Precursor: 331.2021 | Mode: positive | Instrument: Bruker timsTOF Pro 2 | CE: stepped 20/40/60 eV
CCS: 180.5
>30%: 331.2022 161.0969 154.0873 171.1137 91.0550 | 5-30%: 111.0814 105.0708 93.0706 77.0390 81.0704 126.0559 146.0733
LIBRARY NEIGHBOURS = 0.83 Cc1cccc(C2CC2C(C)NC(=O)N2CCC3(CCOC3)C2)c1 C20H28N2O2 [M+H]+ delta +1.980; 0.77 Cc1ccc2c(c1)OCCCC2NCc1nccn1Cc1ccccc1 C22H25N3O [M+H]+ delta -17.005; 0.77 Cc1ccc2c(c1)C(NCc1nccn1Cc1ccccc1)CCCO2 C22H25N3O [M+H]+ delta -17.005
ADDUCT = [M+H]+
NEUTRAL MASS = 330.1943
CANDIDATE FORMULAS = C19H26N2O3 (+1.5 ppm), C18H31ClO3 (-4.1 ppm), C13H27N6O2P (+4.6 ppm), C19H26F4 (-6.8 ppm), C17H25F3N2O (+8.9 ppm); 25 CHNOPSFCl formulas within 10 ppm
FORMULA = C19H26N2O3
RDBE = 8
SMILES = COc1ccccc1C1(CNC(=O)N2CCC3(CCOC3)C2)CC1
